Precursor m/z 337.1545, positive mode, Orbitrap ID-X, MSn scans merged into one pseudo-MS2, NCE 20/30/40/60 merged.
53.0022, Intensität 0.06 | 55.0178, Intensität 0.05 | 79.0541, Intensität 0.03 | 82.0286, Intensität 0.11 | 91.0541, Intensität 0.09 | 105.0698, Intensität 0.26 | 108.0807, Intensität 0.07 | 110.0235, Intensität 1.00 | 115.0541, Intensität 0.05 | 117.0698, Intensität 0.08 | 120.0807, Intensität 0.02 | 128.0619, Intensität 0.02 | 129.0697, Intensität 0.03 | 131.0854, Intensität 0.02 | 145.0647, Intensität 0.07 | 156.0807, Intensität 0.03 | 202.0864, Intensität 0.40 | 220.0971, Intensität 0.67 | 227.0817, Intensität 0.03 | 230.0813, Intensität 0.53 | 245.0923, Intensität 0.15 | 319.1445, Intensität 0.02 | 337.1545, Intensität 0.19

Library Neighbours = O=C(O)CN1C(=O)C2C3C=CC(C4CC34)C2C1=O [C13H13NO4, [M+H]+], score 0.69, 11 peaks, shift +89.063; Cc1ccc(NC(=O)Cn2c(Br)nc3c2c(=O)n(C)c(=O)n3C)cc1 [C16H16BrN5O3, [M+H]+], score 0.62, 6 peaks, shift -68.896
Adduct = [M+H]+
Candidate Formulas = C20H20N2O3 (-0.5 ppm), C10H18F2N8O3 (+0.7 ppm), C17H24ClF3O (+1.3 ppm), C12H22ClFN6O2 (-1.4 ppm), C9H23ClF2N6O3 (-4.8 ppm); 27 CHNOPSFCl formulas within 5 ppm
Formula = C20H20N2O3
Fragments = 230.0813 C13H12NO3+, 202.0864 C12H12NO2+, 110.0235 C5H4NO2+
Smiles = N(C(=O)CN1C(=O)C2C3C=CC(C4CC34)C2C1=O)c1cccc(C)c1
